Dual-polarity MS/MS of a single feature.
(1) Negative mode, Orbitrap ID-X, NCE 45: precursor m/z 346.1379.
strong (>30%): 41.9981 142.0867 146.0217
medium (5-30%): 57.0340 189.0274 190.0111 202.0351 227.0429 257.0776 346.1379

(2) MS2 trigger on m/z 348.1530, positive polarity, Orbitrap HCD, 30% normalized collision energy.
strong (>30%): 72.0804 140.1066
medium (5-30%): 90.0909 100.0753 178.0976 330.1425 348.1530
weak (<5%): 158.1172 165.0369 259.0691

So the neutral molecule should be 347.1452 from 346.1379 as [M-H]-, 347.1457 from 348.1530 as [M+H]+.
What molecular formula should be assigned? C15H20F3N3O3. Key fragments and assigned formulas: from the [M-H]- precursor, 146.0217 C6H3F3N-, 142.0867 C7H12NO2-, 57.0340 C3H5O-, 41.9981 CNO-. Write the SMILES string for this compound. c1cc(C(=O)NCC2(CO)COCC(C)N2C)cc(C(F)(F)F)n1.
